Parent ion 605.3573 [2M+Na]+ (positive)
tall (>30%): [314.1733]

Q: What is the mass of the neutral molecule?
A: 291.1834
Q: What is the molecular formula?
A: C17H25NO3
Q: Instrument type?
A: Bruker timsTOF Pro 2
Q: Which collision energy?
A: 20 eV
Q: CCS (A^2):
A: 237.9
